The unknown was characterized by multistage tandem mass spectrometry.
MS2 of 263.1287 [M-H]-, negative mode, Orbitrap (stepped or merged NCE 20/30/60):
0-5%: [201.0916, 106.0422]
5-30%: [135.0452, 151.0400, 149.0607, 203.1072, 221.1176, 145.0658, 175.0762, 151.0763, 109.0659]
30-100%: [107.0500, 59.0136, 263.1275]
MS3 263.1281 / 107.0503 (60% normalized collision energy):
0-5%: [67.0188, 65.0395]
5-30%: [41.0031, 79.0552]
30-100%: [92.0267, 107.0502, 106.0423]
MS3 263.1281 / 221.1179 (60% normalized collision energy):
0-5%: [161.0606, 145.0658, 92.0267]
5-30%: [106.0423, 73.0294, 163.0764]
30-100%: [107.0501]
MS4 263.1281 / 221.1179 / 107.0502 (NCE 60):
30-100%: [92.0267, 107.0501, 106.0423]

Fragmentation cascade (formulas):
C15H19O4-, minus C8H12O3 gives C7H7O-
C15H19O4-, minus C2H2O gives C13H17O3-, minus C6H10O2 gives C7H7O-
Which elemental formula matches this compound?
C15H20O4
What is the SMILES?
Cc1ccc(C(C)(O)C(=O)C=CC(C)(C)O)c(O)c1
Which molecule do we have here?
Ligustiphenol
